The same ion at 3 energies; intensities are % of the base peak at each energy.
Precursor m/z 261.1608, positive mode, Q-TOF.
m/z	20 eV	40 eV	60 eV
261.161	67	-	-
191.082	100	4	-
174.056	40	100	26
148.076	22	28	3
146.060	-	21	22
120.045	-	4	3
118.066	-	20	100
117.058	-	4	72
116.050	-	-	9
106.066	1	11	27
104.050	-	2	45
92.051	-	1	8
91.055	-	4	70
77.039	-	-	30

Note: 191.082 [C10H11N2O2+] is the top peak at low CE, replaced by 118.066 [C8H8N+] once the energy is high.
{"adduct": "[M+H]+", "fragments": "191.082 C10H11N2O2+, 174.056 C10H8NO2+, 148.076 C9H10NO+, 146.060 C9H8NO+, 118.066 C8H8N+, 117.058 C8H7N+, 106.066 C7H8N+, 104.050 C7H6N+", "formula": "C15H20N2O2", "smiles": "c12cc(C(=O)NC(CC)CC)ccc1NC(=O)CC2"}
